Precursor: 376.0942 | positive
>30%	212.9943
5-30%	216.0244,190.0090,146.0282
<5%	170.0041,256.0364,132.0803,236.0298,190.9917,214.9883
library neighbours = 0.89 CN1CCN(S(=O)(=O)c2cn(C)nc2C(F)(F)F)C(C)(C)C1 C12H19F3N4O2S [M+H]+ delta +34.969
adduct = [M+H]+
neutral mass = 375.0864
formula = C15H16F3N3O3S
precursor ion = C15H17F3N3O3S+
smiles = Cn1cc(S(=O)(=O)N2CCOCC2c2ccccc2)c(C(F)(F)F)n1
name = 4-{[1-methyl-3-(trifluoromethyl)-1H-pyrazol-4-yl]sulfonyl}-3-phenylmorpholine
instrument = Bruker timsTOF Pro 2
collision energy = 40 eV
ccs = 164.4
